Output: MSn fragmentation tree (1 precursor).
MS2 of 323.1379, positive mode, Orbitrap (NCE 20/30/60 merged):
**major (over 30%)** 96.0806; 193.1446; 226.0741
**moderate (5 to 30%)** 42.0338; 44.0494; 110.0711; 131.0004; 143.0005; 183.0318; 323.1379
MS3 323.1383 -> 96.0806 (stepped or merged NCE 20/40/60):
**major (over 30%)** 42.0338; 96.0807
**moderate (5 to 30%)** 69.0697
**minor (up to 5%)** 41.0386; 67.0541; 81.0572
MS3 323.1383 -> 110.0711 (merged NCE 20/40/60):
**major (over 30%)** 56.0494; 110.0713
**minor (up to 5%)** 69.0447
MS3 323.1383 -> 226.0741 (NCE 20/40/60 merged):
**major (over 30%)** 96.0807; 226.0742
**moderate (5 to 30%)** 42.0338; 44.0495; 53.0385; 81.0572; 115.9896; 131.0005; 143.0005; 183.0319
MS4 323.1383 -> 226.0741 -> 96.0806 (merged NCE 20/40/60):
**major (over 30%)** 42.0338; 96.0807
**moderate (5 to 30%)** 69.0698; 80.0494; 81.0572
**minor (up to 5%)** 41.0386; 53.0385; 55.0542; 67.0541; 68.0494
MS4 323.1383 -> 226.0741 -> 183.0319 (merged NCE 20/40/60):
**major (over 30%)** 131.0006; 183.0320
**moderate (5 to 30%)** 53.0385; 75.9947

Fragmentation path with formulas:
C14H20ClN6O+ -(C8H10ClN5O)-> C6H10N+
C14H20ClN6O+ -(C9H12ClN3O)-> C5H8N3+
C14H20ClN6O+ -(C4H7N3)-> C10H13ClN3O+ -(C4H3ClN2O)-> C6H10N+
C14H20ClN6O+ -(C4H7N3)-> C10H13ClN3O+ -(C2H5N)-> C8H8ClN2O+
Adduct	[M+H]+
Formula	C14H19ClN6O
Smiles	C(c1nnc(C)n1C)N1CCC(Oc2ncc(Cl)cn2)CC1
